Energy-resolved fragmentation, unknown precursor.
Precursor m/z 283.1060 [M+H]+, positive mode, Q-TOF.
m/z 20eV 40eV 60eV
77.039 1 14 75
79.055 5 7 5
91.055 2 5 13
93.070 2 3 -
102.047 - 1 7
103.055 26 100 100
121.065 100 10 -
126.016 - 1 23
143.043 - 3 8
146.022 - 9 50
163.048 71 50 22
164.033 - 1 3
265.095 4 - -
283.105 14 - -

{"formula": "C14H13F3N2O", "smiles": "OCC(Nc1ccc(C(F)(F)F)cn1)c1ccccc1", "name": "(2S)-2-phenyl-2-{[5-(trifluoromethyl)pyridin-2-yl]amino}ethan-1-ol"}
